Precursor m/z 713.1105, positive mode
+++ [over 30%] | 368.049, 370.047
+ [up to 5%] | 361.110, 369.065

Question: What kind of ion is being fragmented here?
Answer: [2M+Na]+
Question: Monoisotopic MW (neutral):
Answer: 345.0604
Question: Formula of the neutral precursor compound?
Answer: C13H11ClF3N5O
Question: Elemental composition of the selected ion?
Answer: C26H22Cl2F6N10NaO2+
Question: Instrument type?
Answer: Bruker timsTOF Pro 2
Question: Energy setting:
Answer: stepped 20/40/60 eV
Question: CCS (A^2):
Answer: 264.0
